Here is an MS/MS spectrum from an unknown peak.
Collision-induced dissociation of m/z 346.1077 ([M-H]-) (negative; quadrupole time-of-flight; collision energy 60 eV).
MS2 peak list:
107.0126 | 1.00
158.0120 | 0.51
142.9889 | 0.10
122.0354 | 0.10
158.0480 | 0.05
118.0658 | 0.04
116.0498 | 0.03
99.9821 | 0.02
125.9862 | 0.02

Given [M-H]-, one obtains M = 346.1077 + 1.0073 = 347.1150 Da.
75 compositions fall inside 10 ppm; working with C16H18ClN5O2 (+0.2 ppm; RDBE 10).
MS2 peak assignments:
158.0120 C5H5ClN3O-, loss of C11H12N2O
122.0354 C5H4N3O-, loss of C11H13ClN2O
118.0658 C8H8N-, loss of C8H9ClN4O2
Parts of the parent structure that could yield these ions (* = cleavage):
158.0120 *Nc1nc(OC)ncc1Cl
122.0354 *Nc1nc(OC)ncc1*
Candidate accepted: COc1ncc(Cl)c(NCC2CC(=O)N(C)C2c2ccncc2)n1, C16H18ClN5O2.
WARNING: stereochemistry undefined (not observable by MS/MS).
